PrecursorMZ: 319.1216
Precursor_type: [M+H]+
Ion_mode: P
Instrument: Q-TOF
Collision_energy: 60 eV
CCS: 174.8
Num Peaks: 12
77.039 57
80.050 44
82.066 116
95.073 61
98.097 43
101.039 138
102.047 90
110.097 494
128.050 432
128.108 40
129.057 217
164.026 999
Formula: C17H19ClN2O2
Groups: amide; alcohol; benzene ring; indole; piperidine; aryl chloride
Smiles: O=C(Cc1c[nH]c2cc(Cl)ccc12)N1CCCC2CC21CO
Name: rac-2-(6-chloro-1H-indol-3-yl)-1-[(1R,6S)-1-(hydroxymethyl)-2-azabicyclo[4.1.0]heptan-2-yl]ethan-1-one
